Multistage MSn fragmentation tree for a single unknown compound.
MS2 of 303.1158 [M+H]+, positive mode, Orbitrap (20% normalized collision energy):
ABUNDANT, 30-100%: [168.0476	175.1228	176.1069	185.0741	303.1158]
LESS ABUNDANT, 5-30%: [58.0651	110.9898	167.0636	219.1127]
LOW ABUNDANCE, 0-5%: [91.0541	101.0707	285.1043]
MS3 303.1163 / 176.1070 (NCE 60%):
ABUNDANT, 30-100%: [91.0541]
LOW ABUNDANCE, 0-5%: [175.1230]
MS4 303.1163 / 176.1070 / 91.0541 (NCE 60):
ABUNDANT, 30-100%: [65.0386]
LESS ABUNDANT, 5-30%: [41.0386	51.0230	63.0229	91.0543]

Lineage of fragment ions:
C16H19N2O2S+, minus C5H5NOS gives C11H14NO+, minus C4H7NO gives C7H7+
Formula: C16H18N2O2S. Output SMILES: O=C(Cc1ccccc1)NCCCNC(=O)c1cccs1.
